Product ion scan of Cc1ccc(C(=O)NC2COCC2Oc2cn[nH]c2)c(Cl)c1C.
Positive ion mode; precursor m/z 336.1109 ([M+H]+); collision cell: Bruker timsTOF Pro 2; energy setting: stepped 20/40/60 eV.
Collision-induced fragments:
Tall [above 30% of base peak]: 167.027 [C9H8ClO+]. Medium [5-30%]: 103.055 [C8H7+] 139.032 [C8H8Cl+] 336.111 [C16H19ClN3O3+]. Short [below 5%]: 77.039 [C6H5+] 236.084 [C13H15ClNO+].
Ion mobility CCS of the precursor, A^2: 173.3
